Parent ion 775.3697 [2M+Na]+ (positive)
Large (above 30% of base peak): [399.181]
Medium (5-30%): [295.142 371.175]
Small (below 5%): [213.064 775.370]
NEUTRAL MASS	376.1899
FORMULA	C22H24N4O2
RDBE	13
SMILES	CC(NC(=O)CCn1nnc2ccccc2c1=O)c1ccc2c(c1)CCCC2
NAME	3-(4-oxo-3,4-dihydro-1,2,3-benzotriazin-3-yl)-N-[1-(5,6,7,8-tetrahydronaphthalen-2-yl)ethyl]propanamide
INSTRUMENT	Bruker timsTOF Pro 2
COLLISION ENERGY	stepped 20/40/60 eV
CCS	265.1
